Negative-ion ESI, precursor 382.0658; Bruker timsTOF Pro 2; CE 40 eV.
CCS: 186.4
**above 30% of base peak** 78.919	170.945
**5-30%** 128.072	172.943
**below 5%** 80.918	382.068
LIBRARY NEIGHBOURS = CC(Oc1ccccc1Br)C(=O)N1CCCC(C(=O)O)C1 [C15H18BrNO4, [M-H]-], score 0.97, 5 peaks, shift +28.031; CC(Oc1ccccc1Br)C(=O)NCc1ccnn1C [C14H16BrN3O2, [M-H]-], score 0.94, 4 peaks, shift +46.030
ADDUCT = [M-H]-
FORMULA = C17H22BrNO4
PRECURSOR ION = C17H21BrNO4-
DIAGNOSTIC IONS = 78.919 = bromide
SMILES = CC(C)C(Oc1ccccc1Br)C(=O)N1CCC(C(=O)O)CC1
